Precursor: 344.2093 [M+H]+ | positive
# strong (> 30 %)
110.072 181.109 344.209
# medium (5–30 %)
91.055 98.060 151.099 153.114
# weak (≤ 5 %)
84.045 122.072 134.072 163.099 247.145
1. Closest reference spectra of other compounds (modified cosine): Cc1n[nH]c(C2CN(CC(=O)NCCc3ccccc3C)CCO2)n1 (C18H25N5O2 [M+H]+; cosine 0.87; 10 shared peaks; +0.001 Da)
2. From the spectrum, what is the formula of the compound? C18H25N5O2
3. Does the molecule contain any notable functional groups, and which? amide, tertiary amine, benzene ring, morpholine
4. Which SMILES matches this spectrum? CCN(Cc1ccccc1)C(=O)CN1CCOC(c2nc(C)n[nH]2)C1
5. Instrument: Bruker timsTOF Pro 2
6. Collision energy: stepped 20/40/60 eV
7. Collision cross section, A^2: 185.3
